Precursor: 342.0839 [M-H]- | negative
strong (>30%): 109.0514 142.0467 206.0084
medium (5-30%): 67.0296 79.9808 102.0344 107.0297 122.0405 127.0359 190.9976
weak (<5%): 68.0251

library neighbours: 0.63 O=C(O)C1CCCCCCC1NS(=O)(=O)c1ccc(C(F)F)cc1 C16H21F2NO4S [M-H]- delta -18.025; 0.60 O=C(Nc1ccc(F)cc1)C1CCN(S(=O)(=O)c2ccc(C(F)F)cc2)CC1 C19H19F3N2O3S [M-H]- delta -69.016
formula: C13H15F2N5O2S
smiles: O=S(=O)(c1cccc(C(F)F)c1)N1CCN(c2ncn[nH]2)CC1
instrument: Orbitrap ID-X
collision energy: NCE 60%
